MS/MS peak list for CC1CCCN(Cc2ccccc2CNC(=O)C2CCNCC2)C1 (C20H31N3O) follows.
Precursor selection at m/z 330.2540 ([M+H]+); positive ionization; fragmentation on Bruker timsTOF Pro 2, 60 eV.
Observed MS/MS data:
93.070 1.00 <C7H9+>
105.071 0.99 <C8H9+>
77.039 0.73 <C6H5+>
91.054 0.72 <C7H7+>
120.082 0.63 <C8H10N+>
84.081 0.61 <C5H10N+>
94.067 0.53 <C6H8N+>
112.076 0.38 <C6H10NO+>
82.066 0.28 <C5H8N+>
103.055 0.16 <C8H7+>
79.055 0.11 <C6H7+>
80.050 0.07 <C5H6N+>
202.160 0.07 <C14H20N+>
121.065 0.06
111.092 0.04 <C6H11N2+>
98.097 0.04 <C6H12N+>
